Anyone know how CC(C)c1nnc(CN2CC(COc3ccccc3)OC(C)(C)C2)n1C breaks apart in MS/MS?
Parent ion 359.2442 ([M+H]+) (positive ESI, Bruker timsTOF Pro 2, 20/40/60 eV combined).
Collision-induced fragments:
s (over 30%): m/z 234.150,359.245
m (5 to 30%): m/z 98.060,98.097,126.103
w (up to 5%): m/z 140.108
